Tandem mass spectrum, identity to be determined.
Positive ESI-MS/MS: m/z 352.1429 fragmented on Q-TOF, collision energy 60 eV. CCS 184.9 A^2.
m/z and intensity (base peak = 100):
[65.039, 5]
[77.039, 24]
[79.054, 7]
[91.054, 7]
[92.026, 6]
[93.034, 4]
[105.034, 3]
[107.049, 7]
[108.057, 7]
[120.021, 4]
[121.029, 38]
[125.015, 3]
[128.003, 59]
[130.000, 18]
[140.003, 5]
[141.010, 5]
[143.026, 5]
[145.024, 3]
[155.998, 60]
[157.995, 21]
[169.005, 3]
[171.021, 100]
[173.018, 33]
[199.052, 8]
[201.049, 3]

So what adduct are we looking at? [M+H]+. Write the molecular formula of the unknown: C17H22ClN3O3. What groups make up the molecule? alcohol; methoxy; secondary amine; benzene ring; pyrazole; aryl chloride. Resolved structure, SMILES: CCOc1cc(CNC2CC(O)C2n2cccn2)cc(Cl)c1OC. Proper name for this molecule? (1R,2R,3S)-3-{[(3-chloro-5-ethoxy-4-methoxyphenyl)methyl]amino}-2-(1H-pyrazol-1-yl)cyclobutan-1-ol.
